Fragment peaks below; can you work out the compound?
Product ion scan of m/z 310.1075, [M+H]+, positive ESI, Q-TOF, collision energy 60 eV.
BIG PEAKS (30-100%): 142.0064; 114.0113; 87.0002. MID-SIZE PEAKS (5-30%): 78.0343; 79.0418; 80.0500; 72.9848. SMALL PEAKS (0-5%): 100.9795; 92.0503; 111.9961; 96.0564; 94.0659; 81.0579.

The [M+H]+ assignment implies a neutral mass of 310.1075 - 1.0073 = 309.1002 Da.
Formula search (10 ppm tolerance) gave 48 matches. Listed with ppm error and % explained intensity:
C11H15N7O2S -1.8 ppm, 100%
C10H19N3O6S +2.5 ppm, 100%
C13H16ClN5O2 +3.1 ppm, 100%
C12H16N5O3P +3.7 ppm, 100%
C8H17Cl2N9 +5.9 ppm, 100%
Although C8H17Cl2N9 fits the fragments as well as C13H16ClN5O2 does, the formula is C13H16ClN5O2 (+3.1 ppm, RDBE 8).
Main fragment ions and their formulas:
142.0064 C6H5ClNO+, loss of C7H12N4O
114.0113 C5H5ClN+, loss of C8H12N4O2
92.0503 C6H6N+, loss of C7H11ClN4O2
80.0500 C5H6N+, loss of C8H11ClN4O2
79.0418 C5H5N+, loss of C8H12ClN4O2
78.0343 C5H4N+, loss of C8H13ClN4O2
Solution: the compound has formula C13H16ClN5O2 and SMILES COC1CN(C(=O)c2cc(Cl)cn2C)CC1c1c[nH]nn1.
Any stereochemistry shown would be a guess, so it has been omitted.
